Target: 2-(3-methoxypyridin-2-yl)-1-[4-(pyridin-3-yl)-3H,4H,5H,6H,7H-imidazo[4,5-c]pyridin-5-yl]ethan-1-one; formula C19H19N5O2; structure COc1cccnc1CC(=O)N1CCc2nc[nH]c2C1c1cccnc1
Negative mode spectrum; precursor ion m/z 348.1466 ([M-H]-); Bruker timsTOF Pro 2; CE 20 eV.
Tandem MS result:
mz,intensity,formula
165.0671,3,C8H9N2O2-
168.0564,6,C10H6N3-
170.0720,98,C10H8N3-
199.0992,30,C11H11N4-
225.0778,37,C12H9N4O-
348.1470,100,C19H18N5O2-
Ion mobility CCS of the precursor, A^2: 187.4
